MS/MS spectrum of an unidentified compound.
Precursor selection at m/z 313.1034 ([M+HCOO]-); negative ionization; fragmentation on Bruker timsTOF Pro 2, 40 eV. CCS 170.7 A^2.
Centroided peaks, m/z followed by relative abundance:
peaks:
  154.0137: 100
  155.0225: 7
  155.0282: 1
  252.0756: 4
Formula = C13H17FN2OS
Groups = amide; aniline nitrogen; thioether; benzene ring; aryl fluoride
Smiles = CSc1ccc(NCC(=O)NCC2CC2)cc1F
